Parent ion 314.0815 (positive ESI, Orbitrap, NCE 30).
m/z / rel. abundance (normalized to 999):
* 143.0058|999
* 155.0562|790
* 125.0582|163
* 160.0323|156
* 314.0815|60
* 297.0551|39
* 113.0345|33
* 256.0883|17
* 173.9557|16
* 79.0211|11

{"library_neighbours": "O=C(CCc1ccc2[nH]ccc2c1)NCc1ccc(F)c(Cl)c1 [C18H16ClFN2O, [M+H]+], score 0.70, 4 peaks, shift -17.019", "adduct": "[M+H]+", "formula": "C12H13ClFN5O2", "neutral_losses": "H3N (ammonia) to 297.0551", "rdbe": "8", "groups": "amide; secondary amine; benzene ring; aryl fluoride; aryl chloride", "smiles": "Nc1nonc1C(=O)NCCNCc1c(F)cccc1Cl"}
